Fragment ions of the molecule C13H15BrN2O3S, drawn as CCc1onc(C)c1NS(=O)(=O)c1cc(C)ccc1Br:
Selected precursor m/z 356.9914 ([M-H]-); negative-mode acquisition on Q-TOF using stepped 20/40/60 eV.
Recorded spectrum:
# Intense [>30%]
232.927, 78.919
# Moderate [5-30%]
142.880, 356.990
Collision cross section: 165.5
